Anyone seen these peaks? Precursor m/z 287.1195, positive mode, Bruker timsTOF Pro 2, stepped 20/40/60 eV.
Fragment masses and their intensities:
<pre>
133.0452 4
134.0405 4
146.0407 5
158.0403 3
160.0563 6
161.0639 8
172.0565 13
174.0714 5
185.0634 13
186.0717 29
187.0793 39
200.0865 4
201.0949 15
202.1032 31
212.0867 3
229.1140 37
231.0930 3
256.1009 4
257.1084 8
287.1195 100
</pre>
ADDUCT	[M+H]+
FORMULA	C16H15FN2O2
SMILES	O=C(NC1COC1)c1cc(C2CC2)nc2ccc(F)cc12
